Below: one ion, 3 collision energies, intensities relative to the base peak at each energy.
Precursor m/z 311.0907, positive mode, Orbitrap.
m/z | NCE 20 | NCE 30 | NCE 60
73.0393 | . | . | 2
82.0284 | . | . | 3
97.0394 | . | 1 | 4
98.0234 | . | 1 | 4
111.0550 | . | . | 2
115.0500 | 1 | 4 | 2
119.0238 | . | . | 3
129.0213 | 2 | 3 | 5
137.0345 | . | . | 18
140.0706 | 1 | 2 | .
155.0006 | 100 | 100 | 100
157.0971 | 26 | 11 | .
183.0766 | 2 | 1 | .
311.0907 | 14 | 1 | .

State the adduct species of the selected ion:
[M+H]+
Note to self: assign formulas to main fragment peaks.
157.0971 C7H13N2O2+; 155.0006 C6H4ClN2O+; 137.0345 C6H5N2O2+
Formula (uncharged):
C13H15ClN4O3
Structure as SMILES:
CC(C)N1C(=O)CC(NC(=O)Nc2cncc(Cl)c2)C1=O
